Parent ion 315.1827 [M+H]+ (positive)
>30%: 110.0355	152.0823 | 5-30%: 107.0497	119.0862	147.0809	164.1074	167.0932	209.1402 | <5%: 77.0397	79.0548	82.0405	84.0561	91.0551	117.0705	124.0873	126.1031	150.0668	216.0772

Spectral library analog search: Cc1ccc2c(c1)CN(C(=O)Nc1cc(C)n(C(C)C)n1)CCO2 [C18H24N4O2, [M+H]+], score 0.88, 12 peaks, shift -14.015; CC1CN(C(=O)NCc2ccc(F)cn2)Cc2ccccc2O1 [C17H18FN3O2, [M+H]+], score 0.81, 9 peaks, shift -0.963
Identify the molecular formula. C17H22N4O2
Which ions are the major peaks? 209.1402 C10H17N4O+; 152.0823 C7H10N3O+; 119.0862 C9H11+; 110.0355 C4H4N3O+; 107.0497 C7H7O+
Identify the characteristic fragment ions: 91.0551 = benzyl/tropylium
What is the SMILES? CC1CN(C(=O)Nc2ccn(C(C)C)n2)Cc2ccccc2O1
Library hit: 2-methyl-N-[1-(propan-2-yl)-1H-pyrazol-3-yl]-2,3,4,5-tetrahydro-1,4-benzoxazepine-4-carboxamide
MS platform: Bruker timsTOF Pro 2
Energy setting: 40 eV
CCS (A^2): 176.5
